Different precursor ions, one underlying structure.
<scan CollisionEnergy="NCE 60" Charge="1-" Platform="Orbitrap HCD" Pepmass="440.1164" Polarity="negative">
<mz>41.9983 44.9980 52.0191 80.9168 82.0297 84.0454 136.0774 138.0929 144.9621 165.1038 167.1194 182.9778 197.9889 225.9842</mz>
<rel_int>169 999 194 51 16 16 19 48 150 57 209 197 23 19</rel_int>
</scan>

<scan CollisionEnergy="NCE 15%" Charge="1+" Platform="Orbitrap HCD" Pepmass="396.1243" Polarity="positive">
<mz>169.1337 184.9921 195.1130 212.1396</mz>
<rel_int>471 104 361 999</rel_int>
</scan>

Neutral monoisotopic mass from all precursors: 395.1182 from 440.1164 as [M+HCOO]-; 395.1170 from 396.1243 as [M+H]+.
FORMULA: C19H23Cl2N3O2
FRAGMENTS: from the [M+HCOO]- precursor, 182.9778 C9H5Cl2-; 167.1194 C9H15N2O-; 144.9621 C6H3Cl2-; 52.0191 C3H2N-; 41.9983 CNO-
SMILES: O=C1CC(C2CCCCN2C(=O)NC2CCc3c2ccc(Cl)c3Cl)CN1
